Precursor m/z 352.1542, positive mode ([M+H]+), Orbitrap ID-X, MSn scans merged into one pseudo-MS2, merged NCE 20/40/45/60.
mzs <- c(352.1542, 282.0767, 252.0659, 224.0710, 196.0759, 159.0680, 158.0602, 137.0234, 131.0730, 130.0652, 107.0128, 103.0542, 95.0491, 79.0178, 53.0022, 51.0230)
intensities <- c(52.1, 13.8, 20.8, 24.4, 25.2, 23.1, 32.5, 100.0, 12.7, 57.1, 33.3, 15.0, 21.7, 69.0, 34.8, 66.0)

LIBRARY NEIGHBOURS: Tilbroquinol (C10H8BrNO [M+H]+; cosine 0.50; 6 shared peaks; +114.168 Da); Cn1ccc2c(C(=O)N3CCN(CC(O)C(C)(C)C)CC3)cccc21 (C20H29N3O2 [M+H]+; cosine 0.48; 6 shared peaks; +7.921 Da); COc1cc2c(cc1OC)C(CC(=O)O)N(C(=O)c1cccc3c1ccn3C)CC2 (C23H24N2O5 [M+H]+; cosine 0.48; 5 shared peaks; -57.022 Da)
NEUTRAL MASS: 351.1471
CANDIDATE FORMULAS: C21H21NO4 (-0.4 ppm), C12H23FN5O4P (-0.7 ppm), C14H18F5N5 (-3.7 ppm), C13H26Cl2F3N3 (+3.8 ppm), C10H23F2N3O8 (+4.6 ppm); 32 CHNOPSFCl formulas within 5 ppm
FORMULA: C21H21NO4
PRECURSOR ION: C21H22NO4+
GROUPS: lactam, benzene ring
SMILES: CCCCCN1C(=O)C2(COc3cc4c(cc32)OCO4)c2ccccc21
